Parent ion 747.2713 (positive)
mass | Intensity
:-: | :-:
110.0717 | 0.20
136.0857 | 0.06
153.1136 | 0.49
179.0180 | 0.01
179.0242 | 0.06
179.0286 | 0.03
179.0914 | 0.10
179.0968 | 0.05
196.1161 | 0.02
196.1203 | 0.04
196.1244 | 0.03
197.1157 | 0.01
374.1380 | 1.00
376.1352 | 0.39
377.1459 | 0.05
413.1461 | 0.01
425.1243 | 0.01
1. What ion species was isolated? [2M+H]+
2. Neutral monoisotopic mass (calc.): 373.1306
3. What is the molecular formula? C18H20ClN5O2
4. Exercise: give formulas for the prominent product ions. 374.1380 C18H21ClN5O2+; 179.0914 C8H11N4O+; 153.1136 C7H13N4+; 136.0857 C7H10N3+; 110.0717 C5H8N3+
5. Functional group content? urea, benzene ring, furan, aryl chloride
6. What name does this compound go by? 1-[1-(5-chloro-1-benzofuran-2-yl)ethyl]-3-(1-{5H,6H,7H-pyrrolo[2,1-c][1,2,4]triazol-3-yl}ethyl)urea
7. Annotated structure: CC(NC(=O)NC(C)c1nnc2n1CCC2)c1cc2cc(Cl)ccc2o1
8. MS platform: Bruker timsTOF Pro 2
9. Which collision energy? 20/40/60 eV combined
10. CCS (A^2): 257.9
